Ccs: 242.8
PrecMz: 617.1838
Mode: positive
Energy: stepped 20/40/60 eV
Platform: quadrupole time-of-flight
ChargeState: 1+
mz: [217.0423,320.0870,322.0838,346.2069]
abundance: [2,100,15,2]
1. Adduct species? [2M+Na]+
2. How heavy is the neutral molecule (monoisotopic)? 297.0970
3. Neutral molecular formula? C13H19N3OS2
4. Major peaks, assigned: 320.0870 C13H19N3NaOS2+
5. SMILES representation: Cc1csc(C(NC(=O)N2CCSCC2)C2CC2)n1
